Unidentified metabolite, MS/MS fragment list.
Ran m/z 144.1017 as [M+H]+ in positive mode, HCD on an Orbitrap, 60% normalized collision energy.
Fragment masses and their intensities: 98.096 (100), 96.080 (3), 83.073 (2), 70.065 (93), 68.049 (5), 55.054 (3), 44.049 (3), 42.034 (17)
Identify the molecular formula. C7H13NO2. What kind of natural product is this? Alkaloids / Ornithine alkaloids / Pyrrolidine alkaloids. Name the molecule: 1-Methylpiperidine-2-carboxylic acid. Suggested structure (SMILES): CN1CCCCC1C(=O)O. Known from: Erythrochiton brasiliensis.
